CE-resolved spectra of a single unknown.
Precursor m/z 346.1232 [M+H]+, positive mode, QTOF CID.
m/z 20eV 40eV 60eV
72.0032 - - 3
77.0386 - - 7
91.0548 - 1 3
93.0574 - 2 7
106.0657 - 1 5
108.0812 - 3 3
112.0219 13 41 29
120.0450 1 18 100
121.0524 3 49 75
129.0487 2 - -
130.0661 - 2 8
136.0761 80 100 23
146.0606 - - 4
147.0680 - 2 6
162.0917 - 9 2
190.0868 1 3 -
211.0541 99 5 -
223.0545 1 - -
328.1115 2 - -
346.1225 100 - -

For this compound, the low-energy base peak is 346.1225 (C17H20N3O3S+) and the high-energy base peak is 120.0450 (C7H6NO+).
FORMULA: C17H19N3O3S
SMILES: COc1ccccc1N1CC(C(=O)NCc2nc(C)cs2)CC1=O
